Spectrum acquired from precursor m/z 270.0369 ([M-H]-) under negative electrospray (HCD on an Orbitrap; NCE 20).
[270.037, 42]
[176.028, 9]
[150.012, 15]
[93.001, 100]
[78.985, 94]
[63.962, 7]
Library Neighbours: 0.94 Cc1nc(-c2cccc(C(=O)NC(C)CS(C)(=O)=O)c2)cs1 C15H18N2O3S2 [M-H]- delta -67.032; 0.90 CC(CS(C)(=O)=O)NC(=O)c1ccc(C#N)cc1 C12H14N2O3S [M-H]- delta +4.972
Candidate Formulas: C8H15FNO4PS (-0.6 ppm), C7H11F2N3O4S (+1.3 ppm), C10H13N3O2S2 (-2.7 ppm), C8H4F3N7O (+4.6 ppm); 18 CHNOPSFCl formulas within 5 ppm
Formula: C10H13N3O2S2
Precursor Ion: C10H12N3O2S2-
Smiles: CC(CS(C)(=O)=O)Nc1ncnc2ccsc12
